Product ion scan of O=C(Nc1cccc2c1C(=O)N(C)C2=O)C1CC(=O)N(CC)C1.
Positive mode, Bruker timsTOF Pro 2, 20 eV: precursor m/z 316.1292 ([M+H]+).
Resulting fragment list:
84.0446 15
112.0391 4
112.0759 100
140.0709 47
177.0658 21
259.0714 16
298.1189 5
316.1292 65
